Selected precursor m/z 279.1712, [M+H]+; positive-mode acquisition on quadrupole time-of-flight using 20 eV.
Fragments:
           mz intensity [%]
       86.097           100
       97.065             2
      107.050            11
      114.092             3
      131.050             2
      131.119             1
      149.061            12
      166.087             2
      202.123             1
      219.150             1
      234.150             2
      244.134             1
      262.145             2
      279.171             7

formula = C15H22N2O3
smiles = CCC(N)(CC)C(=O)NC(CC(=O)O)c1ccccc1
